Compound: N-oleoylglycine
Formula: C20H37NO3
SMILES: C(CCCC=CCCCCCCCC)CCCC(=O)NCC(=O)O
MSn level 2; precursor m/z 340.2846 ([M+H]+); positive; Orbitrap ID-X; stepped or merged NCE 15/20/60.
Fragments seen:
strong (>30%): 76.0392
medium (5-30%): 55.0541 57.0698 67.0540 69.0697 79.0542 81.0697 83.0854 93.0697 95.0854 121.1009 135.1170 265.2533 340.2852
